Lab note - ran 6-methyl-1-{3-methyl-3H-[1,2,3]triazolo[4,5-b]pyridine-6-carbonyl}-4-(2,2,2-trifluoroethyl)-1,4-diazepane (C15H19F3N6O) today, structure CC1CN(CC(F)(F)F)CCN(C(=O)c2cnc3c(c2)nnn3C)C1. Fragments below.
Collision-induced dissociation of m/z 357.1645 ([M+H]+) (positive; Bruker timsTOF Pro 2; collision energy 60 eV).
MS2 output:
strong (>30%): 78.034 [C5H4N+] 105.045 106.029 133.043 134.059 [C8H8NO+] 163.062 [C7H7N4O+]
medium (5-30%): 80.050 [C5H6N+] 93.021 94.029 118.016 126.053 [C4H7F3N+] 161.080 190.073 [C8H8N5O+]
weak (<5%): 92.037 107.061 112.037 [C3H5F3N+] 140.068 [C5H9F3N+] 148.075 162.090 204.088 [C9H10N5O+]
